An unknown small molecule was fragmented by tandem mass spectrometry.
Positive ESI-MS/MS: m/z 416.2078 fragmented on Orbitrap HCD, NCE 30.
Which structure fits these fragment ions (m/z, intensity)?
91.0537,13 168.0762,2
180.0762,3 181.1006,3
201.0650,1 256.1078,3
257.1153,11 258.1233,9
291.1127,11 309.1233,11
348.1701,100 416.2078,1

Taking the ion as [M+H]+, the neutral mass is 416.2078 - 1.0073 = 415.2005 Da.
Got 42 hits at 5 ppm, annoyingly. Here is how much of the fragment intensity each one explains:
C24H25N5O2 -0.7 ppm, 94%
C15H27FN9O2P -1.0 ppm, 94%
C16H27ClFN9O -1.4 ppm, 92%
C12H28F2N9O3P -3.7 ppm, 91%
Parsimony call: C24H25N5O2 (-0.7 ppm, RDBE 15) beats C15H27FN9O2P, which covers the fragments equally but needs more heteroatom kinds.
Here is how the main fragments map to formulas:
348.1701 C21H22N3O2+, loss of C3H4N2
291.1127 C18H15N2O2+, loss of C6H11N3
258.1233 C14H16N3O2+, loss of C10H10N2
257.1153 C14H15N3O2+, loss of C10H11N2
256.1078 C14H14N3O2+, loss of C10H12N2
91.0537 C7H7+, loss of C17H19N5O2; benzyl/tropylium
These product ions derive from O=C(NCCCn1ccnc1)c1cn(Cc2ccccc2)nc1OCc1ccccc1, molecular formula C24H25N5O2.
